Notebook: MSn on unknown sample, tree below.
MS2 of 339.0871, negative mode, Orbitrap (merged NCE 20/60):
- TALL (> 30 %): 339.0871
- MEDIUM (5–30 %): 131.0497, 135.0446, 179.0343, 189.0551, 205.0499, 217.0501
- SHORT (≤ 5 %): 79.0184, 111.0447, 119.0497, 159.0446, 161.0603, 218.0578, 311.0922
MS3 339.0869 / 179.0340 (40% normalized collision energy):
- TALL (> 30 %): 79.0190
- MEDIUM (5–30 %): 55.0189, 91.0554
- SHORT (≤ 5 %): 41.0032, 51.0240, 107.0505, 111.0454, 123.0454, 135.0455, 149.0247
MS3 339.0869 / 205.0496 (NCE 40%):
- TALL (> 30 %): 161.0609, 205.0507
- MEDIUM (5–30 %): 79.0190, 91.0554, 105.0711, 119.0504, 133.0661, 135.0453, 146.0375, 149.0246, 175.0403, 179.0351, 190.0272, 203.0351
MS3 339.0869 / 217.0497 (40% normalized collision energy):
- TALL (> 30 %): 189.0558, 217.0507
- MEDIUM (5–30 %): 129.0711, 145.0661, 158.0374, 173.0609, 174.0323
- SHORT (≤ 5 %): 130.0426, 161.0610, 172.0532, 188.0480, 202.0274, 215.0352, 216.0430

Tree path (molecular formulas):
C19H15O6-, minus C8H6O2 gives C11H9O4-
C19H15O6-, minus C7H6O2 gives C12H9O4-
Adduct	[M-H]-
Formula	C19H16O6
Smiles	Cc1c(O)c(C)c2occ(Cc3ccc4c(c3)OCO4)c(=O)c2c1O
Name	Methylophiopogonone A
Reported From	Ophiopogon japonicus
